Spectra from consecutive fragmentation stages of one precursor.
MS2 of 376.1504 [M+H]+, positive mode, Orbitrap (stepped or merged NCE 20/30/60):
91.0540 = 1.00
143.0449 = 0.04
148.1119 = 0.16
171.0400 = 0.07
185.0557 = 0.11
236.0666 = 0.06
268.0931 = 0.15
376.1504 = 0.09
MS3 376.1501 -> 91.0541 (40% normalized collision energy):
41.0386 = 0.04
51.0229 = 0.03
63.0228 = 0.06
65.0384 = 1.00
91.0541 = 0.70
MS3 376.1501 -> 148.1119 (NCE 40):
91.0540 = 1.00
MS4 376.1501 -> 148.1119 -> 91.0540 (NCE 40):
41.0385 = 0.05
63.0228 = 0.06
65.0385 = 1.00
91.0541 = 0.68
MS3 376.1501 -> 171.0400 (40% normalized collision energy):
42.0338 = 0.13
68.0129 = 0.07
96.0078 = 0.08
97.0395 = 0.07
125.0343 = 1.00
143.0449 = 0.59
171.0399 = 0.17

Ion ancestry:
C18H22N3O6+ -(C11H15N3O6)-> C7H7+
C18H22N3O6+ -(C8H8N2O6)-> C10H14N+ -(C3H7N)-> C7H7+
C18H22N3O6+ -(C12H15NO2)-> C6H7N2O4+
1. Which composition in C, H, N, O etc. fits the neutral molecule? C18H21N3O6
2. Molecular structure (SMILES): COC(=O)c1nc(C(C)(C)NC(=O)OCc2ccccc2)n(C)c(=O)c1O
